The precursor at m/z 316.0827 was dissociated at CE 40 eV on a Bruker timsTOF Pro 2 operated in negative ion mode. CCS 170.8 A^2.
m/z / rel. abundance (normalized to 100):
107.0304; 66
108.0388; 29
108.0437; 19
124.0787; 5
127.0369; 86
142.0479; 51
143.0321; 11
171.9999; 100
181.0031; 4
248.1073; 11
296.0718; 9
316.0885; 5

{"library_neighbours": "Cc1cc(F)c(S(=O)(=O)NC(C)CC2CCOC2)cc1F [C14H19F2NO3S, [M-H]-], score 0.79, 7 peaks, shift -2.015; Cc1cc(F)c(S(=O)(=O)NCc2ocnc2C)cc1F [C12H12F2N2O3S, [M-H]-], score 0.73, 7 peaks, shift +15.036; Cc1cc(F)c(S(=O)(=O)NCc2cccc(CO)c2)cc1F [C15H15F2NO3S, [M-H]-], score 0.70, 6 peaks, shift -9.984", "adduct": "[M-H]-", "neutral_mass": "317.0897", "formula": "C14H17F2NO3S", "precursor_ion": "C14H16F2NO3S-", "fragments": "171.9999 C7H5FO2S-, 127.0369 C7H5F2-, 107.0304 C7H4F-", "smiles": "Cc1cc(F)c(S(=O)(=O)NCC2CC3CCC2O3)cc1F"}
